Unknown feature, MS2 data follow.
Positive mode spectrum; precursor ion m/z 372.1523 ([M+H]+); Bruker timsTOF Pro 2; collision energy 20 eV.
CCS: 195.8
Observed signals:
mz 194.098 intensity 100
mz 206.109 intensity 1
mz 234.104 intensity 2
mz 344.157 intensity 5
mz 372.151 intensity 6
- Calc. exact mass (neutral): 371.1445
- Formula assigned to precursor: C20H20F2N3O2+
- The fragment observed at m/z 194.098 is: C11H13FNO+
- Formula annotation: C20H19F2N3O2
- Note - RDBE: 12
- Translate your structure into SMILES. Cc1ccc(-c2noc(CN3CCOC(c4ccc(F)cc4)C3)n2)cc1F
